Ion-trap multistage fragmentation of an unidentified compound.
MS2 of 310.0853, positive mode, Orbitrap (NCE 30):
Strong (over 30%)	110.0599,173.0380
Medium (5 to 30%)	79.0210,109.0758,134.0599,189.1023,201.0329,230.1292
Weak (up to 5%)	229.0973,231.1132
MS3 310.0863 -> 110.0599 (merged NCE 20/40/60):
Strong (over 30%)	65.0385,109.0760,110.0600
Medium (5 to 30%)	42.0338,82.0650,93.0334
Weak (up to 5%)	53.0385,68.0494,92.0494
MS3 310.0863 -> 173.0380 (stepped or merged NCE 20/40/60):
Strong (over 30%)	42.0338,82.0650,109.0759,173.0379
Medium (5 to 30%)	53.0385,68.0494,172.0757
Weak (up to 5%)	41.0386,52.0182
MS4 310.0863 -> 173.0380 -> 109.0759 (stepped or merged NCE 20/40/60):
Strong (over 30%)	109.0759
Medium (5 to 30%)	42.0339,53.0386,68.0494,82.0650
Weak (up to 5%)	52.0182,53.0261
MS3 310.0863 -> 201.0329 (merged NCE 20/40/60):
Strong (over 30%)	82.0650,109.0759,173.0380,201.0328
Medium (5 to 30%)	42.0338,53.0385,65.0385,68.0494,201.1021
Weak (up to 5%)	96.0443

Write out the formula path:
C13H16N3O4S+ -(C7H8N2O3S)-> C6H8NO+
C13H16N3O4S+ -(C7H7NO2)-> C6H9N2O2S+ -(O2S)-> C6H9N2+
C13H16N3O4S+ -(C6H7NO)-> C7H9N2O3S+
{"adduct": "[M+H]+", "formula": "C13H15N3O4S", "smiles": "CC1=NS(=O)(=O)NC(C)=C1CC(=O)Nc1cccc(O)c1"}
